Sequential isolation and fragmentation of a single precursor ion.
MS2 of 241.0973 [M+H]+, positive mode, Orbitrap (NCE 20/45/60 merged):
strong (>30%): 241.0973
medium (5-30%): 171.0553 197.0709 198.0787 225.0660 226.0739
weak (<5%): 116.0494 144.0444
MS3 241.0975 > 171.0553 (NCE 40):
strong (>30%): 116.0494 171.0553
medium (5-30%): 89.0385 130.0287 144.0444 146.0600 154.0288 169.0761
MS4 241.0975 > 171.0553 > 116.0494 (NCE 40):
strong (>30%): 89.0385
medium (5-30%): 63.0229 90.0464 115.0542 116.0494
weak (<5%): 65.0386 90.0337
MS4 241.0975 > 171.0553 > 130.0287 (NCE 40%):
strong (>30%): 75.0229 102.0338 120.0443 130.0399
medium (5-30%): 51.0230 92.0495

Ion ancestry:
C14H13N2O2+ -(C4H6O)-> C10H7N2O+ -(C2HNO)-> C8H6N+
C14H13N2O2+ -(C4H6O)-> C10H7N2O+ -(C2H3N)-> C8H4NO+
Q: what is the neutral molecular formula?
C14H12N2O2
Structure, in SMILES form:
CC(C)c1nc2c([nH]1)C(=O)C(=O)c1ccccc1-2
